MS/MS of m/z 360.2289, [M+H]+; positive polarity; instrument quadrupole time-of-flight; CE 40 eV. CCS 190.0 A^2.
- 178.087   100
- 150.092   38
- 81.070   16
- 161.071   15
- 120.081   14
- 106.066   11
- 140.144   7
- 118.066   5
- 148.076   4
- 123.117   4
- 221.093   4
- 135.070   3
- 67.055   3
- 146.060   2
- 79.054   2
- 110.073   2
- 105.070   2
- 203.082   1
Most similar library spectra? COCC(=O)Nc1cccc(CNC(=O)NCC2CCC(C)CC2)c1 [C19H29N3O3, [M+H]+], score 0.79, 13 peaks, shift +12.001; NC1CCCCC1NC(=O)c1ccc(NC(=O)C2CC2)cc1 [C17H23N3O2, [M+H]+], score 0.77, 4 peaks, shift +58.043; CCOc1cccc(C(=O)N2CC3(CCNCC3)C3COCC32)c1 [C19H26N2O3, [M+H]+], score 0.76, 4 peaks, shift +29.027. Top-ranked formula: C20H29N3O3. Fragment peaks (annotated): 178.087 C10H12NO2+, 150.092 C9H12NO+, 81.070 C6H9+. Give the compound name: N-{[3-(2-methoxyacetamido)phenyl]methyl}-9-azabicyclo[6.2.0]decane-9-carboxamide. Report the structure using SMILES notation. COCC(=O)Nc1cccc(CNC(=O)N2CC3CCCCCCC32)c1.
